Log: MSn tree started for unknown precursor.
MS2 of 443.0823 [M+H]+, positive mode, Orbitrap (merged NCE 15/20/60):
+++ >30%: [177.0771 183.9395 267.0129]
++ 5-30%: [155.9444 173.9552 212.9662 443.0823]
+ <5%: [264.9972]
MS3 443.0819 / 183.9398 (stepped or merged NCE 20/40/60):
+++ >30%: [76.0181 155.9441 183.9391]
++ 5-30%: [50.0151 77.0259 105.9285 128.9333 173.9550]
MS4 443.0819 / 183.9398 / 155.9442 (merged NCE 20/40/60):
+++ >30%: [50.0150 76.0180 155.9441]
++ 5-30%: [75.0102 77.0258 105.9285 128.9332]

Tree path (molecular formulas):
C19H20BrN6O2+, minus C13H17N5O gives C6H3BrNO+, minus CO gives C5H3BrN+
Identify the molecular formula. C19H19BrN6O2
Canonical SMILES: c1(C(=O)N2CCC(Oc3ncc(-c4cnn(C)c4)cn3)CC2)cncc(Br)c1
